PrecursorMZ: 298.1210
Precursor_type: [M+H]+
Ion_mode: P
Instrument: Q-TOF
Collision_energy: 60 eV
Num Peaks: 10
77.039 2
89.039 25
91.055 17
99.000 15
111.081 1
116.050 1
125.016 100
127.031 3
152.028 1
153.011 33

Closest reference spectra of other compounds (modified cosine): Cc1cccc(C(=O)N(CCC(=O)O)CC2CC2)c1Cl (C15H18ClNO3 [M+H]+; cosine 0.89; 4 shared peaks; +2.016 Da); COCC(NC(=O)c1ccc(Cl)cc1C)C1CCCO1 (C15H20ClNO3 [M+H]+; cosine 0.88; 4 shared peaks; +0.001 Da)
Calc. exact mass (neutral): 297.1132
Formulas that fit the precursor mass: C10H17F2N3O5 (+0.3 ppm), C15H20ClNO3 (+1.9 ppm), C8H17ClFN7O2 (+7.1 ppm), C8H16F5N3O3 (+8.6 ppm), C12H24ClNO3S (-9.5 ppm); 31 CHNOPSFCl formulas within 10 ppm
So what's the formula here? C15H20ClNO3
Identify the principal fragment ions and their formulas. 153.011 C8H6ClO+, 125.016 C7H6Cl+, 89.039 C7H5+
Hallmark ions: 125.016 = chlorobenzyl
Which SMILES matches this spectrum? C(=O)(NC(C)(CC(=O)O)C(C)C)c1cccc(C)c1Cl
